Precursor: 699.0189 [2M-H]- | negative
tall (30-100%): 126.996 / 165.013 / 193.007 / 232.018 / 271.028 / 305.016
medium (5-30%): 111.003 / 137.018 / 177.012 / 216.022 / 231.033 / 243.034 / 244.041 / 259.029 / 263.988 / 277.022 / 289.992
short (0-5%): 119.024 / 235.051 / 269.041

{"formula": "C15H11ClN2O4S", "fragments": "165.013 C7H5N2OS-, 126.996 C6H4ClO-, 111.003 C4H3N2S-", "smiles": "O=C(NCc1nc(C(=O)O)cs1)C1=Cc2cc(Cl)ccc2OC1", "instrument": "Bruker timsTOF Pro 2", "collision_energy": "60 eV", "ccs": "251.1"}
